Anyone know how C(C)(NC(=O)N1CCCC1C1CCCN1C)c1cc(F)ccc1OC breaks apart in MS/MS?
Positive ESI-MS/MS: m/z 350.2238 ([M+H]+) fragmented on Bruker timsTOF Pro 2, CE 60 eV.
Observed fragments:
77.039 (129, C6H5+), 84.081 (104, C5H10N+), 96.081 (365, C6H10N+), 103.055 (302, C8H7+), 110.097 (343, C7H12N+), 124.112 (999, C8H14N+), 138.048 (393), 138.128 (79, C9H16N+), 153.071 (236, C9H10FO+), 155.154 (96, C9H19N2+)
Ion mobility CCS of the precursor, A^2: 186.3
